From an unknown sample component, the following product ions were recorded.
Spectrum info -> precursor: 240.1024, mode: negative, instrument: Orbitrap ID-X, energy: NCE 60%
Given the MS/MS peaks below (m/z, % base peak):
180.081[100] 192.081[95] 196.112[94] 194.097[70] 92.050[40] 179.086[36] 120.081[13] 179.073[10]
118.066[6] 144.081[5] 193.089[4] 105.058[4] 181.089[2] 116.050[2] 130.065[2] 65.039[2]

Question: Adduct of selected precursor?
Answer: [M-H]-
Question: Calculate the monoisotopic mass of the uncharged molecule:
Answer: 241.1103
Question: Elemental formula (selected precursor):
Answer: C15H14NO2-
Question: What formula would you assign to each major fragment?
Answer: 196.112 C14H14N-, 194.097 C14H12N-, 192.081 C14H10N-, 180.081 C13H10N-, 179.086 C14H11-, 179.073 C13H9N-, 120.081 C8H10N-, 92.050 C6H6N-
Question: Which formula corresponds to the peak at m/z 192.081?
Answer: C14H10N-
Question: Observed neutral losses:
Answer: CO2 (carbon dioxide) to 196.112, CH2O2 (formic acid (or H2O + CO)) to 194.097
Question: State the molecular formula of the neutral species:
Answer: C15H15NO2
Question: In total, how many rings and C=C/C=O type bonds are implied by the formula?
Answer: 9
Question: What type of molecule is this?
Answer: Benzene and substituted derivatives / Benzoic acids and derivatives
Question: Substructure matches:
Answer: carboxylic acid, aniline nitrogen, benzene ring
Question: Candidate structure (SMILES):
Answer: Cc1cccc(Nc2ccccc2C(=O)O)c1C
Question: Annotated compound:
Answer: mefenamic acid
